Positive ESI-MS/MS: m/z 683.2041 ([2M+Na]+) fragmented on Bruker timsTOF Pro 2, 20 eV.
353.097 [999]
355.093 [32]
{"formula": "C14H22N2O3S2", "fragments": "353.097 C14H22N2NaO3S2+"}
